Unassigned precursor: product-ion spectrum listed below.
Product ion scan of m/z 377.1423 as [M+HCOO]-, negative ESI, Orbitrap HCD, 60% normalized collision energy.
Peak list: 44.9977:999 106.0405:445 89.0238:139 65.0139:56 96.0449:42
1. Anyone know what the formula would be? C17H18F2N4O
2. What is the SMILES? O=C(C1NCc2[nH]ncc21)N1CCC(c2cccc(F)c2F)CC1
